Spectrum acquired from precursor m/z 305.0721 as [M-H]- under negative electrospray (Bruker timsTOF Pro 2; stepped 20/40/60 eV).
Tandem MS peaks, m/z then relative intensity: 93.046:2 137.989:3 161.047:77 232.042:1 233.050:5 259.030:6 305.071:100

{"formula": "C13H14N4O3S", "smiles": "CCOC(=O)Cc1csc(NC(=O)c2cnc(C)cn2)n1"}
